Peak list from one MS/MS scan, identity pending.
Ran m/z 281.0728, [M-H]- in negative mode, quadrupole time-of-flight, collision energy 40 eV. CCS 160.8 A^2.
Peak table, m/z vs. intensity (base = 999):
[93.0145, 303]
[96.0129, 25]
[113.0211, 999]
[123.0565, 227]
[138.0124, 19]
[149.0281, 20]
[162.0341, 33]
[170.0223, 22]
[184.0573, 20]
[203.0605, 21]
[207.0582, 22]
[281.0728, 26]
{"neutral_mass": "282.0816", "precursor_ion": "C13H11F2N2O3-", "fragments": "123.0565 C6H7N2O-, 113.0211 C6H3F2-, 93.0145 C6H2F-", "formula": "C13H12F2N2O3", "smiles": "CCN(C(=O)c1ccc(F)cc1F)C1CC(=O)NC1=O"}
